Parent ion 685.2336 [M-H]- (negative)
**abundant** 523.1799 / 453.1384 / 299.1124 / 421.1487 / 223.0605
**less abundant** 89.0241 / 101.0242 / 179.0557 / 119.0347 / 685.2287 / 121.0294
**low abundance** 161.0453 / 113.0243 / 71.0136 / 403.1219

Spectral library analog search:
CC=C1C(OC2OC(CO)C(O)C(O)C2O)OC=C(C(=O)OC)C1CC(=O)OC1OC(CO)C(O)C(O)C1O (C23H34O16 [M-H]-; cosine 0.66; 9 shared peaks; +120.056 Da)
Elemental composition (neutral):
C31H42O17
Interpreted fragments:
523.1799 C25H31O12-, 453.1384 C21H25O11-, 299.1124 C14H19O7-
Class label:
Lipids and lipid-like molecules / Saccharolipids
Biosynthetic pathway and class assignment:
Terpenoids > Monoterpenoids > Secoiridoid monoterpenoids
Which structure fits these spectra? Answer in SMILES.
CC=C1C(OC2OC(CO)C(O)C(O)C2O)OC=C(C(=O)OC)C1CC(=O)OCC1OC(OCCc2ccc(O)cc2)C(O)C(O)C1O
Compound:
Nuezhenide
Most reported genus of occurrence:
Ligustrum
Which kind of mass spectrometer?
Orbitrap ID-X
Which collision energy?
NCE 20%
